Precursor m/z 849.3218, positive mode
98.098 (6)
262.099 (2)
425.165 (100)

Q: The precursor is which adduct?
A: [2M+H]+
Q: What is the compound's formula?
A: C22H24N4O3S
Q: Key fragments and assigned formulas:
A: 98.098 C6H12N+
Q: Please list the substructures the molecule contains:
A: amide; sulfonamide; benzene ring; pyrazole
Q: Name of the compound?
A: N-[3-(azepane-1-sulfonyl)phenyl]-1-phenyl-1H-pyrazole-4-carboxamide
Q: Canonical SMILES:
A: O=C(Nc1cccc(S(=O)(=O)N2CCCCCC2)c1)c1cnn(-c2ccccc2)c1
Q: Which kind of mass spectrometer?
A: Bruker timsTOF Pro 2
Q: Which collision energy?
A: 20/40/60 eV combined
Q: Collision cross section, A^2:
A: 288.0
